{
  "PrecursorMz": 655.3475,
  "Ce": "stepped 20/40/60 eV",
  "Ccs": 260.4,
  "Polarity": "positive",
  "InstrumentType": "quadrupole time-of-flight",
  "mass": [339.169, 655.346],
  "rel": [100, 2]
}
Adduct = [2M+Na]+
Formula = C18H24N2O3
